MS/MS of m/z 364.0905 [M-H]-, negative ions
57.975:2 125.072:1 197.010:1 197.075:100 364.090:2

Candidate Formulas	C13H21FN3O4PS (+0.9 ppm), C14H19Cl2F2N5 (-2.1 ppm), C17H14F3N3O3 (-2.6 ppm), C17H20ClN3O2S (+3.6 ppm); 59 CHNOPSFCl formulas within 5 ppm
Formula	C17H20ClN3O2S
Name	N-(4-{[(3-chloro-4-methylphenyl)carbamoyl]methyl}-1,3-thiazol-2-yl)-2,2-dimethylpropanamide
Smiles	Cc1ccc(NC(=O)Cc2csc(NC(=O)C(C)(C)C)n2)cc1Cl
Instrument	Orbitrap ID-X
Collision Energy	30% (normalized)
